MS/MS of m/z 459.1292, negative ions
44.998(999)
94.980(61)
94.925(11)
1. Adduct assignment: [M+HCOO]-
2. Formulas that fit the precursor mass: C12H20F2N6O8 (-0.2 ppm), C22H22O8 (-1.1 ppm), C19H22F3N2O3P (-2.5 ppm), C13H21F3N6O4S (+3.1 ppm); 100 CHNOPSFCl formulas within 5 ppm
3. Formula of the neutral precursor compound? C22H22O8
4. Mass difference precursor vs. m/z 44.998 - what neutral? C22H22O8
5. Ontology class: Lignan lactones / Podophyllotoxins
6. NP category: Shikimates and Phenylpropanoids > Lignans > Arylnaphthalene and aryltetralin lignans
7. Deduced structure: COc1cc(C2c3cc4c(cc3C(O)C3COC(=O)C23)OCO4)cc(OC)c1OC
8. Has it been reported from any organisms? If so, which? Sinopodophyllum hexandrum, Podophyllum peltatum, Dysosma pleiantha and 36 more
9. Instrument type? Orbitrap ID-X
10. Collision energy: 20% (normalized)
